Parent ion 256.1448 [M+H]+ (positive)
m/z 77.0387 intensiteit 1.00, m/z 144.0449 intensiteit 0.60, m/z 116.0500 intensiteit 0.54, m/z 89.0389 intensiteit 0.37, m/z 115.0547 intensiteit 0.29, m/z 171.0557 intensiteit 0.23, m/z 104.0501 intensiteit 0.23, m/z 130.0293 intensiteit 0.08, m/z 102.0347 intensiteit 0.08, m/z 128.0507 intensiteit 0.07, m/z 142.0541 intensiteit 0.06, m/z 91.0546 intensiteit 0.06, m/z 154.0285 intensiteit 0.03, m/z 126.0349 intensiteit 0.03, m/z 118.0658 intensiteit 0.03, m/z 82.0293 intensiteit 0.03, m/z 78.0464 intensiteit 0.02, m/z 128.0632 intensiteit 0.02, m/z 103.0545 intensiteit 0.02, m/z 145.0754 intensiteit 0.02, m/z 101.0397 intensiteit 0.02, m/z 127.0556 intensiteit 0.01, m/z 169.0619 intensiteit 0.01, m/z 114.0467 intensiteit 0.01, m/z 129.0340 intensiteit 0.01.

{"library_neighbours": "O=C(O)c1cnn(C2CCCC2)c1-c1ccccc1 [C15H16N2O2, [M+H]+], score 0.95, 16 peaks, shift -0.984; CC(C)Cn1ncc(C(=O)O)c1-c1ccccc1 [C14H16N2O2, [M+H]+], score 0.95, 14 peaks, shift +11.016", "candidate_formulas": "C7H19ClFN7 (+0.3 ppm), C15H17N3O (+1.4 ppm), C12H18FN3O2 (-3.1 ppm), C9H19F2N3O3 (-7.5 ppm); 10 CHNOPSFCl formulas within 10 ppm", "formula": "C15H17N3O", "precursor_ion": "C15H18N3O+", "fragments": "171.0557 C10H7N2O+; 128.0507 C9H6N+; 77.0387 C6H5+", "smiles": "CN(CC1CC1)C(=O)c1c[nH]nc1-c1ccccc1", "instrument": "Bruker timsTOF Pro 2", "collision_energy": "60 eV", "ccs": "158.4"}
